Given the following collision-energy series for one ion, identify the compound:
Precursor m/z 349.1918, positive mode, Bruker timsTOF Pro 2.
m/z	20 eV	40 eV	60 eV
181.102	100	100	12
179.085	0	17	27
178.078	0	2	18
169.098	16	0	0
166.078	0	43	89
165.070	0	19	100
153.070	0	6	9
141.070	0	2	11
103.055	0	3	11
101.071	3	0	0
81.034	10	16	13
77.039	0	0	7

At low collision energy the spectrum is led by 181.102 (C14H13+); at high energy, 165.070 (C13H9+) takes over.
1. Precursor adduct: [M+H]+
2. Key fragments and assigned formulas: 181.102 C14H13+; 179.085 C14H11+; 178.078 C14H10+; 169.098 C8H13N2O2+; 166.078 C13H10+; 165.070 C13H9+; 103.055 C8H7+; 81.034 C5H5O+
3. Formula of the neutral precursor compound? C22H24N2O2
4. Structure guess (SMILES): CC(NCC(=O)N(C)Cc1ccco1)c1ccc(-c2ccccc2)cc1
